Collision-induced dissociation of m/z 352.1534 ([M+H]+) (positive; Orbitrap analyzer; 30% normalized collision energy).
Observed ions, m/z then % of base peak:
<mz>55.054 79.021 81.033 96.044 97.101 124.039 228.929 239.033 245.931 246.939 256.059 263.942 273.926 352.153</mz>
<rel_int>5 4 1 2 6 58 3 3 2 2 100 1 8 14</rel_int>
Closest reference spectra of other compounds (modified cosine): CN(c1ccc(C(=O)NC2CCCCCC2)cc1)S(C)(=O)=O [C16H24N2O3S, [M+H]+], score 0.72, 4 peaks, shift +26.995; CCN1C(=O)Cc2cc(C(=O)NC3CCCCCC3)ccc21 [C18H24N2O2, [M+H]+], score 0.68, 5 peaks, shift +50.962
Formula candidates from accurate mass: C9H21F4N7OS (-0.9 ppm), C16H21F4NO3 (+1.0 ppm), C22H22FNS (+1.2 ppm), C11H19F2N7O4 (-1.5 ppm), C12H23FN5O4P (-3.0 ppm); 31 CHNOPSFCl formulas within 5 ppm
Which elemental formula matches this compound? C16H21F4NO3
Annotation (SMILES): O=C(NC1CCCCCC1)c1ccc(COCC(F)(F)C(F)F)o1
Identity: N-cycloheptyl-5-[(2,2,3,3-tetrafluoropropoxy)methyl]-2-furamide
